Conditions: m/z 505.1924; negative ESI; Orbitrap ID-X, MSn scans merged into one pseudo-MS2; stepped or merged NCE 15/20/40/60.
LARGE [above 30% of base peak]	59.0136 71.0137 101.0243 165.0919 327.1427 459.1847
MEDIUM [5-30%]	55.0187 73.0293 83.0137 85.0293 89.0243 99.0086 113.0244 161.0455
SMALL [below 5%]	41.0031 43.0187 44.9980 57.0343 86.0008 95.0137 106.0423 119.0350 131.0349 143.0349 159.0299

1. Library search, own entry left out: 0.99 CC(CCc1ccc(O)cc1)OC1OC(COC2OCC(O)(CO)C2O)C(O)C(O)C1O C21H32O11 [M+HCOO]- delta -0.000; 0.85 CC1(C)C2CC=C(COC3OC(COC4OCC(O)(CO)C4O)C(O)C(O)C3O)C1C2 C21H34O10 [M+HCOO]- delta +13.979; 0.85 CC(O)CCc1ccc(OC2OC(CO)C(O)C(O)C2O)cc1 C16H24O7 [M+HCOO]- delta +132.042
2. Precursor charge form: [M+HCOO]-
3. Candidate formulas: C22H31ClF2N2O4 (+0.3 ppm), C21H32O11 (-0.6 ppm), C21H34ClF4O2P (+4.5 ppm); 102 CHNOPSFCl formulas within 5 ppm
4. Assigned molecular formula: C21H32O11
5. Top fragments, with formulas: 459.1847 C21H31O11-, 165.0919 C10H13O2-, 59.0136 C2H3O2-
6. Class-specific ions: 113.0244 = hexuronic-acid or hexose ring fragment, 59.0136 = acetate or sugar cross-ring ion
7. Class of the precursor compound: Fatty Acyls / Fatty acyl glycosides
8. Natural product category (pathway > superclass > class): Shikimates and Phenylpropanoids; Phenylethanoids (C6-C2); Phenylethanoids
9. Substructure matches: phenol, alcohol, glycoside, benzene ring
10. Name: 6''-Arabinosylrhododendrin
11. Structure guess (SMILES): OC1C(COC2OC(CO)C(O)C2O)OC(OC(C)CCc2ccc(O)cc2)C(O)C1O
12. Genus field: Betula
